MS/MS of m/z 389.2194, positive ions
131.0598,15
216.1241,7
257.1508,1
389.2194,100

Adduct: [M+H]+. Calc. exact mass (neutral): 388.2124. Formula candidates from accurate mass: C14H34Cl2N6O2 (+0.2 ppm), C21H24N8 (-0.7 ppm), C19H36Cl2F2O (+2.6 ppm), C10H26F2N10O4 (+3.8 ppm); 35 CHNOPSFCl formulas within 5 ppm. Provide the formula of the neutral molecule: C21H24N8. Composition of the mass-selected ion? C21H25N8+. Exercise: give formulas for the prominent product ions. 216.1241 C11H14N5+; 131.0598 C8H7N2+. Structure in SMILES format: Cc1cc(C)n(-c2cc(N3CCN(Cc4cn5ccccc5n4)CC3)ncn2)n1. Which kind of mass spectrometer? Orbitrap ID-X. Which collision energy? 20% (normalized).
